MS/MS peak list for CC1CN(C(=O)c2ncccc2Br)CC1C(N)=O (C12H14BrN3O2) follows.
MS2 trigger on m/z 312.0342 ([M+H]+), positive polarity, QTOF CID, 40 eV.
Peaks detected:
         m/z       RA [%]        label
     155.945          100     C5H3BrN+
     173.956            6
     183.940           19    C6H3BrNO+
     215.082            4  C12H11N2O2+
CCS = 156.8
